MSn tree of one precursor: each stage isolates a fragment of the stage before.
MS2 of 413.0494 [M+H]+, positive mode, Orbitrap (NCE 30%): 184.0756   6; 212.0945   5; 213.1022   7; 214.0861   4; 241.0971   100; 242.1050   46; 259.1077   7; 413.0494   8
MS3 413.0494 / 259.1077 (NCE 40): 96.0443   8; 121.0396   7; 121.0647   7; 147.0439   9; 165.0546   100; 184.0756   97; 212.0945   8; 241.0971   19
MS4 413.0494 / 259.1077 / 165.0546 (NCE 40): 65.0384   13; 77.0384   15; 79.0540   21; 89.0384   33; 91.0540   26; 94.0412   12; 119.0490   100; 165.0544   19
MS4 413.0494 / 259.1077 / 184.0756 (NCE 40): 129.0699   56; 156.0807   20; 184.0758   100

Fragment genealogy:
C20H18BrN2O3+, minus C6H3Br gives C14H15N2O3+, minus C5H6N2 gives C9H9O3+
- Give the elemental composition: C20H17BrN2O3
- Structure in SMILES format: COc1ccc(C(=O)Nc2cccnc2)cc1COc1ccccc1Br
